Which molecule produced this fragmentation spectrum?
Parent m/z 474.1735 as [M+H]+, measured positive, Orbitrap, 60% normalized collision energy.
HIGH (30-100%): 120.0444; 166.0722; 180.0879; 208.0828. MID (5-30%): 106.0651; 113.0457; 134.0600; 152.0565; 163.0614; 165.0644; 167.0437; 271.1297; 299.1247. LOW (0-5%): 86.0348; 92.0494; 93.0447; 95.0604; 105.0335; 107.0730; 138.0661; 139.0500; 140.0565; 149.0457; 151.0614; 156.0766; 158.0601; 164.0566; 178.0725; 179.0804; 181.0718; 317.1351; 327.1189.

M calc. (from [M+H]+): 474.1735 - 1.0073 = 473.1662 Da
5 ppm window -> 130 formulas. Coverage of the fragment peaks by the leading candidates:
C26H21F2N5O2 -0.2 ppm, 100%
C17H23F3N9O2P -0.5 ppm, 100%
C20H23N7O7 +0.7 ppm, 100%
C21H27N7O2S2 -1.1 ppm, 100%
Fragment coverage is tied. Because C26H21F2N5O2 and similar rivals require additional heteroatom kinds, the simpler C20H23N7O7 is chosen (+0.7 ppm; RDBE 13).
Key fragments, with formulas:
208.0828 C8H10N5O2+, loss of C12H14N2O5
180.0879 C7H10N5O+, loss of C13H14N2O6
167.0437 C5H5N5O2+, loss of C15H19N2O5
166.0722 C6H8N5O+, loss of C14H16N2O6
165.0644 C6H7N5O+, loss of C14H17N2O6
134.0600 C8H8NO+, loss of C12H16N6O6
120.0444 C7H6NO+, loss of C13H18N6O6
The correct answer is Calcium levofolinate, C20H23N7O7, SMILES Nc1nc(=O)c2c([nH]1)NCC(CNc1ccc(C(=O)NC(CCC(=O)O)C(=O)O)cc1)N2C=O.
Assign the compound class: Pteridines and derivatives / Pterins and derivatives
State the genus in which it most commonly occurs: Homo
